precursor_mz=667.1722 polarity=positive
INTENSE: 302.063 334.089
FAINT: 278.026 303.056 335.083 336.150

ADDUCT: [2M+H]+
NEUTRAL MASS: 333.0817
FORMULA: C12H19N3O4S2
PRECURSOR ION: C24H39N6O8S4+
NAME: rac-(1R,2R)-N-[5-(tert-butylsulfamoyl)-1,3-thiazol-2-yl]-2-methoxycyclopropane-1-carboxamide
SMILES: COC1CC1C(=O)Nc1ncc(S(=O)(=O)NC(C)(C)C)s1
INSTRUMENT: Bruker timsTOF Pro 2
COLLISION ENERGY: 20 eV
CCS: 260.1
